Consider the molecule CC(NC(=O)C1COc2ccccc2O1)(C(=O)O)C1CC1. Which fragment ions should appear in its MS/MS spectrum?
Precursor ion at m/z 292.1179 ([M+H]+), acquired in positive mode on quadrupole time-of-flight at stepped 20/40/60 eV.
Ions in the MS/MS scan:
# m/z	Int.
77.040	0.05
84.082	0.17
85.066	0.04
95.050	0.16
107.050	0.13
112.077	0.09
113.061	0.34
135.045	1.00
180.067	0.27
184.097	0.07
201.092	0.05
218.119	0.08
229.087	0.04
246.113	0.58
274.109	0.04
292.119	0.23
